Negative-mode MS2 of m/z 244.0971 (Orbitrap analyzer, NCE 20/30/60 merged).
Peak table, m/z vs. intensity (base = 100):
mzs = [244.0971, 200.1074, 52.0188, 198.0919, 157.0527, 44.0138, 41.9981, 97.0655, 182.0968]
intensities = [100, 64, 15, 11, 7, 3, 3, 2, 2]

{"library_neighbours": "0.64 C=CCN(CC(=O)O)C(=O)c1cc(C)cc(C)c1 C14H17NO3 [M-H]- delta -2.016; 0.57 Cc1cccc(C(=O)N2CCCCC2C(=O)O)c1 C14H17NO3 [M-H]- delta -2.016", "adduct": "[M-H]-", "candidate_formulas": "C8H16N5O2P (+0.9 ppm), C7H12FN7O2 (+3.0 ppm), C14H15NO3 (-3.3 ppm); 7 CHNOPSFCl formulas within 5 ppm", "formula": "C14H15NO3", "fragments": "200.1074 C13H14NO-; 198.0919 C13H12NO-; 157.0527 C10H7NO-", "groups": "carboxylic acid, amide, benzene ring, piperidine, pyrrolidine", "smiles": "OC(=O)C1C2CCC(C2)N1C(=O)c1ccccc1"}
